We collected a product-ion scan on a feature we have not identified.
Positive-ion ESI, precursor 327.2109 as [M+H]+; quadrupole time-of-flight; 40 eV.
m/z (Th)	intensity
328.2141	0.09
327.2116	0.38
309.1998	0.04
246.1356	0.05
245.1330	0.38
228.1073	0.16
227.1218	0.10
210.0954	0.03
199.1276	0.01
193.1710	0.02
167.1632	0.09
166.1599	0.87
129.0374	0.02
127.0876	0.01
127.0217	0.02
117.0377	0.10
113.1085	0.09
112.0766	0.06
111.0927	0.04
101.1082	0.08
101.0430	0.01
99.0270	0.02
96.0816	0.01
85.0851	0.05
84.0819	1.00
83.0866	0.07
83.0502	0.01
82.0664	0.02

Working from [M+H]+: M = 327.2109 - 1.0073 = 326.2036 Da.
Within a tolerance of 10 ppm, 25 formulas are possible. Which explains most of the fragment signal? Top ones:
C15H24F2N6 +1.8 ppm, 79%
C17H30N2O2S +2.5 ppm, 92%
C17H27FN2O3 +9.4 ppm, 82%
The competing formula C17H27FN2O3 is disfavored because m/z 117.0377, explained by C17H30N2O2S as C5H9OS+, is not a subformula ion of it.
Final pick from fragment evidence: C17H30N2O2S, at +2.5 ppm, RDBE 4.
With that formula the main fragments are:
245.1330 C11H21N2O2S+, loss of C6H10
228.1073 C11H18NO2S+, loss of C6H13N
227.1218 C11H19N2OS+, loss of C6H12O
166.1599 C11H20N+, loss of C6H11NO2S
117.0377 C5H9OS+, loss of C12H22N2O
113.1085 C6H13N2+, loss of C11H18O2S
101.1082 C5H13N2+, loss of C12H18O2S
84.0819 C5H10N+, loss of C12H21NO2S; tetrahydropyridinium (piperidine type)
83.0866 C6H11+, loss of C11H20N2O2S
Likely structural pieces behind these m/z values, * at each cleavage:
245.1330 *N1CCCC(NC(=O)C2(O)CCSCC2)C1
228.1073 *CCCC(C*)NC(=O)C1(O)CCSCC1
227.1218 *N1CCCC(NC(=O)C2(*)CCSCC2)C1
166.1599 *C1CCCN(C2CCCCC2)C1
Record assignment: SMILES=C1CCCCC1N1CCCC(NC(=O)C2(O)CCSCC2)C1; formula=C17H30N2O2S
